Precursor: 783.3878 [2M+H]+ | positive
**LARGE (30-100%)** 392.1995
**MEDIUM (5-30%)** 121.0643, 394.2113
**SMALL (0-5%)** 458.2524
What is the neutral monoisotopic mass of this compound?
391.1896
Deduce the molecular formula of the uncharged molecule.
C23H25N3O3
Fragment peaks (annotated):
121.0643 C8H9O+
Compound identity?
1-[(4-methoxyphenyl)methyl]-N-{[(2R,3S)-2-phenyloxolan-3-yl]methyl}-1H-pyrazole-4-carboxamide
What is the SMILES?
COc1ccc(Cn2cc(C(=O)NCC3CCOC3c3ccccc3)cn2)cc1
Instrument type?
Bruker timsTOF Pro 2
Collision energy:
20 eV
Collision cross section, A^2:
272.6
